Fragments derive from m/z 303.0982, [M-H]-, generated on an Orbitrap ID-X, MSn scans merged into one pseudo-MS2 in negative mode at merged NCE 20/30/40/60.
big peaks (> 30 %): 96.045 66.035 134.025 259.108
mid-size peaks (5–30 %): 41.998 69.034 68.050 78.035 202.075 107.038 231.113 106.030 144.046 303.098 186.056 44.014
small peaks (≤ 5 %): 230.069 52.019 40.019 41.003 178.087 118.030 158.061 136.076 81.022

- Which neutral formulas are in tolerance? C15H16N2O5 (-1.5 ppm), C9H17N6O4P (+1.9 ppm), C15H19ClF2O2 (+4.3 ppm); 21 CHNOPSFCl formulas within 5 ppm
- What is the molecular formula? C15H16N2O5
- What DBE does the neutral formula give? 9
- What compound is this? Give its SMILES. CCOc1ccc(NC(=O)CCc2ocnc2C(=O)O)cc1
